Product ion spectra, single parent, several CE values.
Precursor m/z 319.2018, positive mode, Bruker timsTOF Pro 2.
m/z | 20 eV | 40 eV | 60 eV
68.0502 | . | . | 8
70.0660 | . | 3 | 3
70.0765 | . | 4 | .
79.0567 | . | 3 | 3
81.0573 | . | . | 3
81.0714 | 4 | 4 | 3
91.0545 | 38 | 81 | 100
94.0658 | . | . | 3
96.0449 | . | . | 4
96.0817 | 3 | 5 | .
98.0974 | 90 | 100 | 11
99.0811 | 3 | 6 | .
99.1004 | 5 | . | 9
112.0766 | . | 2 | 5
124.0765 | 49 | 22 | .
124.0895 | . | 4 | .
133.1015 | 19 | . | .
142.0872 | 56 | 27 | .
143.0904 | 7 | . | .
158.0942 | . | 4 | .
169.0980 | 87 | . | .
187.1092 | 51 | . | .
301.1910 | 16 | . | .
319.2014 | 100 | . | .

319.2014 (C18H27N2O3+) rules the low-energy spectrum, and 91.0545 (C7H7+) rules the high-energy one.
Adduct: [M+H]+. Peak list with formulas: 301.1910 C18H25N2O2+; 187.1092 C8H15N2O3+; 169.0980 C8H13N2O2+; 142.0872 C7H12NO2+; 133.1015 C10H13+; 124.0765 C7H10NO+; 98.0974 C6H12N+; 91.0545 C7H7+. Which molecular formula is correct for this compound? C18H26N2O3. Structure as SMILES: CC(CCc1ccccc1)NC(=O)C(=O)N1CCC(C(C)O)C1. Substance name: 2-[3-(1-hydroxyethyl)pyrrolidin-1-yl]-2-oxo-N-(4-phenylbutan-2-yl)acetamide.
